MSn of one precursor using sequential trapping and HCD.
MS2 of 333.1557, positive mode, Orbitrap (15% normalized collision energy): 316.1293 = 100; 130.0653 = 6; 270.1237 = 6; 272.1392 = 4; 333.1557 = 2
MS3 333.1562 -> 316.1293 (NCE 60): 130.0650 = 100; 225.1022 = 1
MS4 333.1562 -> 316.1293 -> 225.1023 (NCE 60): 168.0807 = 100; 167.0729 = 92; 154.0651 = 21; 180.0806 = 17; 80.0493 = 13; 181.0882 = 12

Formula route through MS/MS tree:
C16H21N4O4+ -(H3N)-> C16H18N3O4+ -(C2H5NO3)-> C14H13N2O+
- Precursor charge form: [M+H]+
- Which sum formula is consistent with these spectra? C16H20N4O4
- Identify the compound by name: EiM08-11096
- Enter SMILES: c1cccc2ccn(CC(=O)NC(CCCNC(N)=O)C(=O)O)c12
